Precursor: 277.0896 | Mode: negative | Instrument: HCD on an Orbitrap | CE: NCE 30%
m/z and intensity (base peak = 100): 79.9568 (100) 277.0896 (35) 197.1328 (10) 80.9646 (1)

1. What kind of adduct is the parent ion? [M-H]-
2. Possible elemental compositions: C8H15FN6O2S (+2.7 ppm), C15H18O3S (-2.8 ppm), C9H17F3O6 (-3.0 ppm), C13H12F2N4O (-3.7 ppm), C5H14ClF3N8 (-4.8 ppm); 13 CHNOPSFCl formulas within 5 ppm
3. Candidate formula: C15H18O3S
4. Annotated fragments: 197.1328 C15H17-, 79.9568 O3S-
5. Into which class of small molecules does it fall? Sesquiterpenoids
6. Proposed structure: Cc1cc(S(=O)(=O)O)c2c(C)ccc(C(C)C)cc1-2
7. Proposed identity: Gualenic acid
